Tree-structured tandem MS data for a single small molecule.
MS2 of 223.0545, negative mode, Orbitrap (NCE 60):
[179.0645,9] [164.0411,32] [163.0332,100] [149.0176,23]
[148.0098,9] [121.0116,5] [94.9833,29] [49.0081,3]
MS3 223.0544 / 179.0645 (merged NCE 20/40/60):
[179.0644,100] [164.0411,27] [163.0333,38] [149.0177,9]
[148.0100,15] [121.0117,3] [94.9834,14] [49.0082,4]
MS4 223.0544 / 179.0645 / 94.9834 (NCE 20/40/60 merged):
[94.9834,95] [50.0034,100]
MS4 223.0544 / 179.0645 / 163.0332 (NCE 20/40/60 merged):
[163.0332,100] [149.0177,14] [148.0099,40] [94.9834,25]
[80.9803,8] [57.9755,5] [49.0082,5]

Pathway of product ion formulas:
C10H11N2O2S-, minus CO2 gives C9H11N2S-, minus CH4 gives C8H7N2S-
Selected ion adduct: [M-H]-. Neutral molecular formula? C10H12N2O2S. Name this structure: 1-methyl-3-(propan-2-yl)-1H-thieno[2,3-c]pyrazole-5-carboxylic acid. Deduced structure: s1c(C(=O)O)cc2c(C(C)C)nn(C)c12.
